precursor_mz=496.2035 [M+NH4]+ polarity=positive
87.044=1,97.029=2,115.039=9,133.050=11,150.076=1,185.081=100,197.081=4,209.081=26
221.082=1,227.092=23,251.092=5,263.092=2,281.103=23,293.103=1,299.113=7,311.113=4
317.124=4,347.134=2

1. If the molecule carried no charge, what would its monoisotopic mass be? 478.1686
2. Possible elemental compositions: C14H27Cl2F3N10O (-0.4 ppm), C20H30O13 (+2.2 ppm), C29H28ClFO3 (-3.0 ppm); 159 CHNOPSFCl formulas within 5 ppm
3. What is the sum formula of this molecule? C20H30O13
4. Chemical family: Carbohydrates and carbohydrate conjugates
5. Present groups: alcohol; methoxy; glycoside; benzene ring
6. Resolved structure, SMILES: COc1cc(OC2OC(COC3OCC(O)C(O)C3O)C(O)C(O)C2O)cc(OC)c1OC
7. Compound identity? (2R,3S,4S,5R,6S)-2-[(3,4,5-trihydroxyoxan-2-yl)oxymethyl]-6-(3,4,5-trimethoxyphenoxy)oxane-3,4,5-triol
8. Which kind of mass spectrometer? Orbitrap ID-X
9. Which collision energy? NCE 20
